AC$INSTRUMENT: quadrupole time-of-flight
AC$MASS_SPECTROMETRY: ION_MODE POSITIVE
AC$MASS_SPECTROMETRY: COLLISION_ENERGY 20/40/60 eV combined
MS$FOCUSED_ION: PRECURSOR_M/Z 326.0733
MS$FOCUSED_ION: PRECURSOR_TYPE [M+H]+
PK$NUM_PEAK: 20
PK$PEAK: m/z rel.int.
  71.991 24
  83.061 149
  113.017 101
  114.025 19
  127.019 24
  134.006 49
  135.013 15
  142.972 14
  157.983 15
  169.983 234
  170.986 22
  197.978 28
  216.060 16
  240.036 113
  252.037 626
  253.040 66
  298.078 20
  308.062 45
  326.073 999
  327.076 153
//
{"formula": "C14H16ClN3O2S", "groups": "amide, benzene ring, imidazole, aryl chloride", "smiles": "CCOCC(=O)Nc1cc(Cl)ccc1Sc1nccn1C"}
